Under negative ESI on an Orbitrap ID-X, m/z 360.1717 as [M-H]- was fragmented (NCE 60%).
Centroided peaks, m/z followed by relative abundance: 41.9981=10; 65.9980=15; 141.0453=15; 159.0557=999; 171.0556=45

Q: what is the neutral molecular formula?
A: C22H23N3O2
Q: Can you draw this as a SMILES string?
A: N1(C(=O)CCCc2nc3ccccc3c(=O)[nH]2)Cc2ccccc2C(C)C1
